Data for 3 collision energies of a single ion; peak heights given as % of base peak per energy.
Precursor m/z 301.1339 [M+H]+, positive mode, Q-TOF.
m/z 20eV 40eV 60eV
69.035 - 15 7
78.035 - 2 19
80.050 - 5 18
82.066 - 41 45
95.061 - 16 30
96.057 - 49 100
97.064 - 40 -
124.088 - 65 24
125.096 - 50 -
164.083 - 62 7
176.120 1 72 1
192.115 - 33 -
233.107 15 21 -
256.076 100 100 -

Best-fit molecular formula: C12H20N4O3S. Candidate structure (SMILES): CN(C)S(=O)(=O)N1CCCC(c2noc(C3CC3)n2)C1.
